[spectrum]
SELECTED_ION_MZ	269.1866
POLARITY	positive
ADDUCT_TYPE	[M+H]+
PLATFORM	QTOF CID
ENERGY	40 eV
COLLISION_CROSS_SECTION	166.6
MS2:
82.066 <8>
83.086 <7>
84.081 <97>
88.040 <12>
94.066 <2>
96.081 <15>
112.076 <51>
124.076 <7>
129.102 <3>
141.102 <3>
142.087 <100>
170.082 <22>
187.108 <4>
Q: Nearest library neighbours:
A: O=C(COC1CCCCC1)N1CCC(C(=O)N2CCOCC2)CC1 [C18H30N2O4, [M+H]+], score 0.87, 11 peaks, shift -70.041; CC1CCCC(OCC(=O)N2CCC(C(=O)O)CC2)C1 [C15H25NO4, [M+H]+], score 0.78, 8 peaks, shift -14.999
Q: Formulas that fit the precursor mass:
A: C11H25FN2O4 (-1.9 ppm), C14H24N2O3 (+2.4 ppm), C12H26F2N2S (+3.2 ppm), C9H25ClN6O (+5.5 ppm), C7H21FN8O2 (+8.1 ppm); 10 CHNOPSFCl formulas within 10 ppm
Q: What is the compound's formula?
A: C14H24N2O3
Q: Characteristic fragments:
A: 84.081 = tetrahydropyridinium (piperidine type)
Q: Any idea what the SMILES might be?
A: NC(=O)C1CCN(C(=O)COC2CCCCC2)CC1
